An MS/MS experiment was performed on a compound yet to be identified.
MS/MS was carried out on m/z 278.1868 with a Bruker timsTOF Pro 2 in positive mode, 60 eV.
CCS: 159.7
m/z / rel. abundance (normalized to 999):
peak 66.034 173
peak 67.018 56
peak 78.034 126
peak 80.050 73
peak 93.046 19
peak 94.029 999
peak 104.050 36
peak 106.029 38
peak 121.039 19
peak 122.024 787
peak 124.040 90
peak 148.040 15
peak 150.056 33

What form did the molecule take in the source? [M+H]+. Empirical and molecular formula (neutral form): C15H23N3O2. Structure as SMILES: CCOc1ncccc1C(=O)N1CCCN(CC)CC1. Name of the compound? 1-(2-ethoxypyridine-3-carbonyl)-4-ethyl-1,4-diazepane.
